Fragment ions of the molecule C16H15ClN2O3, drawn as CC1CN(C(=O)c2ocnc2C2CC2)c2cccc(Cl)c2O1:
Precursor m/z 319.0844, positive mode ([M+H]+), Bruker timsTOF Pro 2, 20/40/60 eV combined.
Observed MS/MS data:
136.0400 100 C7H6NO2+
319.0852 61 C16H16ClN2O3+
108.0450 46 C6H6NO+
80.0505 29 C5H6N+
210.0329 18
154.0061 15 C7H5ClNO+
182.0376 15 C9H9ClNO+
81.0347 9
291.0905 5 C15H16ClN2O2+
109.0290 5
98.9998 4 C5H4Cl+
170.0018 3 C7H5ClNO2+
168.0210 3 C8H7ClNO+
126.9948 3 C6H4ClO+
255.1141 3 C15H15N2O2+
138.0548 3 C7H8NO2+
Collision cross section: 167.6
